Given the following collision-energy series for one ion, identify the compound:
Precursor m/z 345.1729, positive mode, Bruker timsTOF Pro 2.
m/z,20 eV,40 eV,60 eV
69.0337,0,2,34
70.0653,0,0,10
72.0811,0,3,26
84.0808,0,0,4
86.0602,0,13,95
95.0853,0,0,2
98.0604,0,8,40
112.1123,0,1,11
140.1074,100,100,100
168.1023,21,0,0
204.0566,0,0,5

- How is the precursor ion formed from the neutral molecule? [M+H]+
- Determine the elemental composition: C18H21FN4O2
- Assigned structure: C(C(=O)Nc1ccc(-n2cccn2)c(F)c1)(C(C)C)N1CCCC1=O
